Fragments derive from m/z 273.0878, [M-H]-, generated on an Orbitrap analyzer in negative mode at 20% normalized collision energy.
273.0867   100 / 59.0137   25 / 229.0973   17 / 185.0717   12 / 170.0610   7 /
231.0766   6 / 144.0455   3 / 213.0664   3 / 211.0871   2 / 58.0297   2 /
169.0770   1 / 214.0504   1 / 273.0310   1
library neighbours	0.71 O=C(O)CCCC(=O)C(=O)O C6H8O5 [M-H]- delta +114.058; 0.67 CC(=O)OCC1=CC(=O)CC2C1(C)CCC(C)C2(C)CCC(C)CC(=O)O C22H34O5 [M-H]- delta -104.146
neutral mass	274.0954
formula	C14H14N2O4
fragments	229.0973 C13H13N2O2-, 185.0717 C11H9N2O-, 59.0137 C2H3O2-
neutral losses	CO2 (carbon dioxide) to 229.0973
groups	carboxylic acid; amide
smiles	CC(=O)NC(Cc1c[nH]c2ccccc(=O)c12)C(=O)O
